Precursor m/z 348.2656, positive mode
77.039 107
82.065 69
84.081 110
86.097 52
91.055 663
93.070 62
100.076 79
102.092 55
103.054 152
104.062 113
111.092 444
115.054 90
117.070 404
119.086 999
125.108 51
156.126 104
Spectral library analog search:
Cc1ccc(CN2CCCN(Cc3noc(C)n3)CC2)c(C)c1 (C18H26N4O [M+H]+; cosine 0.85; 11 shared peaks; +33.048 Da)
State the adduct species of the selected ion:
[M+H]+
Formula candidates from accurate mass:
C20H33N3O2 (+3.0 ppm), C17H37N3O2S (-6.7 ppm), C15H31F2N7 (-7.4 ppm), C13H30FN9O (+7.5 ppm), C25H33N (-8.6 ppm); 10 CHNOPSFCl formulas within 10 ppm
Which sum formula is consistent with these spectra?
C20H33N3O2
Moieties:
amide; alcohol; tertiary amine; benzene ring; piperazine
Identified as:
2-[3-ethyl-4-(2-hydroxypropyl)piperazin-1-yl]-N-[1-(2-methylphenyl)ethyl]acetamide
Structural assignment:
CCC1CN(CC(=O)NC(C)c2ccccc2C)CCN1CC(C)O
Instrument:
Bruker timsTOF Pro 2
Which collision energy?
60 eV
CCS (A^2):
183.6
